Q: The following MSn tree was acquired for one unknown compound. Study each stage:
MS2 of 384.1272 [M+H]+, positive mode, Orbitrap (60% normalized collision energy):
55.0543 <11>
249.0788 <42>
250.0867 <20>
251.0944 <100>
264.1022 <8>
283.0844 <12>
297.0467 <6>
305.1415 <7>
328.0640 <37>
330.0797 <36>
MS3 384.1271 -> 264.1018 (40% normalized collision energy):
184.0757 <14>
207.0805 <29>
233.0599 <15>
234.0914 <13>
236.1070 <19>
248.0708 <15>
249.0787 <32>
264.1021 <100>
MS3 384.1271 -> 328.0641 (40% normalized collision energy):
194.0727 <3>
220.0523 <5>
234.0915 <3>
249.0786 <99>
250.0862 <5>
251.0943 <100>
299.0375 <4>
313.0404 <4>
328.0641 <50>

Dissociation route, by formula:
C21H22NO4S+ -(C4H8O2S)-> C17H14NO2+
C21H22NO4S+ -(C4H8)-> C17H14NO4S+
Q: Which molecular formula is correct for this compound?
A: C21H21NO4S
Q: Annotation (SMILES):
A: Cn1cc(-c2cc(S(C)(=O)=O)ccc2OCC2CC2)c2ccccc2c1=O
Q: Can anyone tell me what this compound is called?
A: Trotabresib
